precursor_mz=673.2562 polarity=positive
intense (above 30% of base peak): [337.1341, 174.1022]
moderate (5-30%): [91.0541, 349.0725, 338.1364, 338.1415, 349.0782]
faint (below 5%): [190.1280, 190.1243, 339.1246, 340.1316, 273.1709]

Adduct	[2M+H]+
Formula	C15H20N4O3S
Smiles	C1(OC)CC(c2nncn2C)N(S(=O)(=O)Cc2ccccc2)C1
Instrument	Bruker timsTOF Pro 2
Collision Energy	20/40/60 eV combined
Ccs	244.1
